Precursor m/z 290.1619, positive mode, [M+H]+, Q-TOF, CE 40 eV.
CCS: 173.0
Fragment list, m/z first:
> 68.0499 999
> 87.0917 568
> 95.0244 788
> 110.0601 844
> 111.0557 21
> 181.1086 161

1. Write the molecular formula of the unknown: C14H19N5O2
2. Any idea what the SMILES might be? Cc1noc(C)c1CN1CCN(C(=O)c2cn[nH]c2)CC1
